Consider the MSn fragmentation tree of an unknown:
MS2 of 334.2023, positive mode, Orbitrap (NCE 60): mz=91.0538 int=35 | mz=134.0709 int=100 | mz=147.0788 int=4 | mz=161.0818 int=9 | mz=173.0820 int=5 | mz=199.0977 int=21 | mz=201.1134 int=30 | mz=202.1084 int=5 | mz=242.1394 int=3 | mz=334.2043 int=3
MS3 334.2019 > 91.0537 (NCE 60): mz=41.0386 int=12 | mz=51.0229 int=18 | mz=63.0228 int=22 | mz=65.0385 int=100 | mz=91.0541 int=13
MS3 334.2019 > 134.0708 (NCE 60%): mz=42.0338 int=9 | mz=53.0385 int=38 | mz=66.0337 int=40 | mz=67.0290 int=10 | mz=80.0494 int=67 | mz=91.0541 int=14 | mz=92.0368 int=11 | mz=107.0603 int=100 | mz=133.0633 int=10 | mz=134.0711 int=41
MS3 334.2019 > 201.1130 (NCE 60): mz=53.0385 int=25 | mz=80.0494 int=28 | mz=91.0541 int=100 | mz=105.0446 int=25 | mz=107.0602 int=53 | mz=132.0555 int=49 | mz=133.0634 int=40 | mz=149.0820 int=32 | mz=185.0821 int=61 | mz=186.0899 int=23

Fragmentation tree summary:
C20H24N5+ -(C13H17N5)-> C7H7+
C20H24N5+ -(C13H16N2)-> C7H8N3+
C20H24N5+ -(C9H11N)-> C11H13N4+
1. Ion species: [M+H]+
2. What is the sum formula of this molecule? C20H23N5
3. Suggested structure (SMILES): Cc1cc2ncnc(N3CC4CN(Cc5ccccc5)CC4C3)c2[nH]1
4. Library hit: 2-benzyl-5-{6-methyl-5H-pyrrolo[3,2-d]pyrimidin-4-yl}-octahydropyrrolo[3,4-c]pyrrole
